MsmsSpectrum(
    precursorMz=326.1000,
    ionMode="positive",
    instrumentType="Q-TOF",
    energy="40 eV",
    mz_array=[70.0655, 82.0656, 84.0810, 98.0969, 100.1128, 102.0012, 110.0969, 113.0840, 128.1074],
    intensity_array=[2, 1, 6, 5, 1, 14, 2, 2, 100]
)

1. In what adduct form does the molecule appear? [M+H]+
2. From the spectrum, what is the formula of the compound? C14H19N3O2S2
3. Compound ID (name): 2-methyl-4-(2-{[5-(3-methylthiophen-2-yl)-1,3,4-oxadiazol-2-yl]sulfanyl}ethyl)morpholine
4. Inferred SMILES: Cc1ccsc1-c1nnc(SCCN2CCOC(C)C2)o1
